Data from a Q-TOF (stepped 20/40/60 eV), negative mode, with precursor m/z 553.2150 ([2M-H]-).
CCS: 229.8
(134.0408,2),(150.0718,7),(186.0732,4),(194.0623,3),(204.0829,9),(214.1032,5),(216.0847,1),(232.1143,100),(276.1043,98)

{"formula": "C15H16FNO3", "rdbe": "8", "groups": "carboxylic acid; amide; benzene ring; aryl fluoride", "smiles": "O=C(O)C1Cc2cc(F)ccc2N(C(=O)C2CCC2)C1"}
